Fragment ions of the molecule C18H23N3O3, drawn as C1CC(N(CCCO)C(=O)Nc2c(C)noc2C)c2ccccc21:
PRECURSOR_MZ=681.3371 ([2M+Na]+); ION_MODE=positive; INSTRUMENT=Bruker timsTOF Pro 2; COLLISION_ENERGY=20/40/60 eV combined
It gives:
352.1631: 100; 212.1048: 6; 240.0997: 6; 681.3414: 4; 214.1187: 3
